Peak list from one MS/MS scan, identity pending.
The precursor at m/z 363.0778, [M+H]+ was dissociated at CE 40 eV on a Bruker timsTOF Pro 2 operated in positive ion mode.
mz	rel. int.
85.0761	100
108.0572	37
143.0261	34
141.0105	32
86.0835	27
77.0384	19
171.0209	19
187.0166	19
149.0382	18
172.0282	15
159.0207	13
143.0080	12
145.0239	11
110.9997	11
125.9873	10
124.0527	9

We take [M+H]+, so the intact neutral weighs 363.0778 - 1.0073 = 362.0705 Da.
formula_candidates=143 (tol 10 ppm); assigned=C14H19ClN2O5S; error=+0.6 ppm; rdbe=6
What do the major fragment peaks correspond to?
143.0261 C7H8ClO+, loss of C7H12N2O4S
141.0105 C7H6ClO+, loss of C7H14N2O4S
86.0835 C4H10N2+, loss of C10H10ClO5S
85.0761 C4H9N2+, loss of C10H11ClO5S
77.0384 C6H5+, loss of C8H15ClN2O5S; phenyl
Portions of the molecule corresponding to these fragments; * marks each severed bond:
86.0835 *N1CCN(*)CC1
85.0761 *N1CCN(*)CC1
Structure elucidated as COc1cc(S(=O)(=O)N2CCN(C(C)=O)CC2)c(OC)cc1Cl; its formula is C14H19ClN2O5S.
